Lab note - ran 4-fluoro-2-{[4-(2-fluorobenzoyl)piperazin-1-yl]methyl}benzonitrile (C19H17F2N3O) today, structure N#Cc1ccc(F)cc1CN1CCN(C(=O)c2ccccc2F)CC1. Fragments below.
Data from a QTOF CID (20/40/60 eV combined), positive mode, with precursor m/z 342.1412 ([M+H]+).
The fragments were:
m/z,I(rel)
123.0252,1.000
342.1421,0.629
95.0302,0.234
299.0997,0.051
192.0827,0.034
75.0240,0.034
CCS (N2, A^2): 180.4
